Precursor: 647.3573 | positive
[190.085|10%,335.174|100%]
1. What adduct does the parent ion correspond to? [2M+Na]+
2. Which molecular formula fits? C19H24N2O2
3. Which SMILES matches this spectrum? CCC(=O)N1CCCCC1C(=O)N1CC2(CC2)c2ccccc21
4. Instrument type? Bruker timsTOF Pro 2
5. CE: 60 eV
6. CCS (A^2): 246.4
